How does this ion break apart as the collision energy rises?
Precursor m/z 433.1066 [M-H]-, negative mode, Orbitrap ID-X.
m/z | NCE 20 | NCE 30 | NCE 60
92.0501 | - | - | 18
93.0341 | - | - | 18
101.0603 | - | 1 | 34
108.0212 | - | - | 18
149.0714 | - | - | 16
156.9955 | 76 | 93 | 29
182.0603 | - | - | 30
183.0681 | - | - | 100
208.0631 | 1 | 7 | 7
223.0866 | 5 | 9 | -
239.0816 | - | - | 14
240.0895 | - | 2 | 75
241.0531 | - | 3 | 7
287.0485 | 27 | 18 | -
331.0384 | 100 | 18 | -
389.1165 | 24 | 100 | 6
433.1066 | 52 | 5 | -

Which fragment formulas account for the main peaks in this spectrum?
389.1165 C19H21N2O5S-; 331.0384 C15H11N2O5S-; 287.0485 C14H11N2O3S-; 156.9955 C6H5O3S-; 149.0714 C8H9N2O-; 101.0603 C5H9O2-; 93.0341 C6H5O-; 92.0501 C6H6N-
Composition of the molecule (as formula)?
C20H22N2O7S
Which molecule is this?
Sivelestat
Any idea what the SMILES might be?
CC(C)(C)C(=O)Oc1ccc(S(=O)(=O)Nc2ccccc2C(=O)NCC(=O)O)cc1
